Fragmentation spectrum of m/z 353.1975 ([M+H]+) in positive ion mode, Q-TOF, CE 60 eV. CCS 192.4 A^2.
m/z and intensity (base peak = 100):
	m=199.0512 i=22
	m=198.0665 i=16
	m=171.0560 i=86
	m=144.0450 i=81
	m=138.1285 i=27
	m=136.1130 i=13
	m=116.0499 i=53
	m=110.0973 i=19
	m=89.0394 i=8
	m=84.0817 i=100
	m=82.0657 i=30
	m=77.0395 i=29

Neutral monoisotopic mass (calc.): 352.1899. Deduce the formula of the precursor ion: C20H25N4O2+. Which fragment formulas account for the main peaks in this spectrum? 171.0560 C10H7N2O+, 84.0817 C5H10N+, 82.0657 C5H8N+. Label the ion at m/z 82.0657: C5H8N+. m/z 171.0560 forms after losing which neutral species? C10H18N2O. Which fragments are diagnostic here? 84.0817 = tetrahydropyridinium (piperidine type); 77.0395 = phenyl. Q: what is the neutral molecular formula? C20H24N4O2. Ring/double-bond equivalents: 11. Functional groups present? amide, tertiary amine, benzene ring, piperidine. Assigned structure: O=C(NC1CCN(CC2CC2)CC1)c1cnc(Oc2ccccc2)cn1.
